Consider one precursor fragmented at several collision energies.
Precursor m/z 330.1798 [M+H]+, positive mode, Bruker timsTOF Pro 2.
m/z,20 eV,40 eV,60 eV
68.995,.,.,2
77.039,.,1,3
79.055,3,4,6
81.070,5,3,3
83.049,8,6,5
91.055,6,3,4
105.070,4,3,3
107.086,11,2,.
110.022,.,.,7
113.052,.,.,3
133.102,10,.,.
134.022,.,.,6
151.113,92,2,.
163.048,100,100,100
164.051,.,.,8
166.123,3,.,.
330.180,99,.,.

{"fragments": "163.048 C6H6F3N2+, 151.113 C10H15O+, 133.102 C10H13+, 107.086 C8H11+", "formula": "C16H22F3N3O", "smiles": "Cn1cc(CNC2C3CCOC3C23CCCC3)c(C(F)(F)F)n1"}
